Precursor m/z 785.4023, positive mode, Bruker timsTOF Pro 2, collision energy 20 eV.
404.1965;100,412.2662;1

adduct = [2M+Na]+
neutral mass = 381.2052
formula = C22H27N3O3
